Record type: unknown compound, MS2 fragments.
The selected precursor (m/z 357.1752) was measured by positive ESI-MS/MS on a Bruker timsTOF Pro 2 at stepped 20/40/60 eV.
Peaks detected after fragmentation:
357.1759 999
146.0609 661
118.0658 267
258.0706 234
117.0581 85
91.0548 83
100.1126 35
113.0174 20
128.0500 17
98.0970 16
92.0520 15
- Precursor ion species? [M+H]+
- Mass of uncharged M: 356.1671
- The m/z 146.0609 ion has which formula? C9H8NO+
- If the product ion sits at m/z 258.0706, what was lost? C6H13N
- State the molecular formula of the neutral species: C19H24N4OS
- In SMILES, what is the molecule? CC1CCCN(Cc2csc(NC(=O)C3CC3c3cccnc3)n2)C1
